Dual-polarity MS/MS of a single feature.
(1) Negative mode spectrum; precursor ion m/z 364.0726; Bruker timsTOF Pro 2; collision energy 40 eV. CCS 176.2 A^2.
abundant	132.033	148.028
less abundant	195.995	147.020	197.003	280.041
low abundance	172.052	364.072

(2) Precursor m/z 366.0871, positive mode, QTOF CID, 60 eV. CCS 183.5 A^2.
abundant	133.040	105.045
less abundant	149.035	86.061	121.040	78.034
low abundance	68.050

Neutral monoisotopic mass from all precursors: 365.0799 from 364.0726 as [M-H]-; 365.0798 from 366.0871 as [M+H]+.
Provide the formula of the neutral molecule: C14H15N5O5S. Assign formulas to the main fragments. from the [M+H]+ precursor, 149.035 C7H5N2O2+; 133.040 C7H5N2O+; 121.040 C6H5N2O+; 105.045 C6H5N2+; 86.061 C4H8NO+. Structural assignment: Cc1noc(C2CC(O)CN2S(=O)(=O)c2ccc3[nH]c(=O)[nH]c3c2)n1.
